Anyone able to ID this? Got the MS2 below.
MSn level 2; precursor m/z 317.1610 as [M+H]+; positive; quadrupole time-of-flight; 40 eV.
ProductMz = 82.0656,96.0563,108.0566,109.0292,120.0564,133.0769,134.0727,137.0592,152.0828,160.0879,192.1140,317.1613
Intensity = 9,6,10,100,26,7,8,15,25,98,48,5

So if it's [M+H]+, the molecule itself is 317.1610 - 1.0073 = 316.1537 Da.
Considering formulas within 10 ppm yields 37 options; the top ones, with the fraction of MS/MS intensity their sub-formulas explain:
C16H20N4O3 +0.6 ppm, 100%
C9H20N10OS -1.6 ppm, 100%
C13H21FN4O4 -3.0 ppm, 100%
Fragment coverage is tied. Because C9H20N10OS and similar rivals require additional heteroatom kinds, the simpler C16H20N4O3 is chosen (+0.6 ppm; RDBE 9).
How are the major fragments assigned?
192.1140 C10H14N3O+, loss of C6H7NO2
160.0879 C9H10N3+, loss of C7H11NO3
152.0828 C7H10N3O+, loss of C9H11NO2
137.0592 C8H9O2+, loss of C8H12N4O
120.0564 C6H6N3+, loss of C10H15NO3
109.0292 C6H5O2+, loss of C10H16N4O
108.0566 C5H6N3+, loss of C11H15NO3
Fragmentation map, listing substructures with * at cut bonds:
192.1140 *CC1CC(OC)CN1c1ccncn1
160.0879 *CC1CC(*)CN1c1ccncn1
152.0828 *C(CN(*)c1ccncn1)OC
109.0292 *C(=O)c1occc1C
The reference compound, COC1CC(CNC(=O)c2occc2C)N(c2ccncn2)C1, has the formula C16H20N4O3.
